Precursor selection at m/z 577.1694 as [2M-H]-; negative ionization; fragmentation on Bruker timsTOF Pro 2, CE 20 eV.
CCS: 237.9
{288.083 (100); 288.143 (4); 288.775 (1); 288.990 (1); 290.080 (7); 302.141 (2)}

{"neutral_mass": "289.0885", "formula": "C14H15N3O2S"}
